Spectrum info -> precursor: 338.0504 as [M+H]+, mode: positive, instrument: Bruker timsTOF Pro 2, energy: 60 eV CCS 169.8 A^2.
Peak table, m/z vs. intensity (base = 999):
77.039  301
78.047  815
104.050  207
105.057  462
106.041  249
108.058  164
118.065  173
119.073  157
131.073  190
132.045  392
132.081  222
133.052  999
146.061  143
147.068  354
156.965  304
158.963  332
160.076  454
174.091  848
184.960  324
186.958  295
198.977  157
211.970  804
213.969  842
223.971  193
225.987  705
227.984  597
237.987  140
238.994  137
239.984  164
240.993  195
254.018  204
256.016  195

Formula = C14H16BrN3O2
Groups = aniline nitrogen; benzene ring; aryl bromide
Smiles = Cc1nnc(CN2CC(C)Oc3cc(C)c(Br)cc32)o1
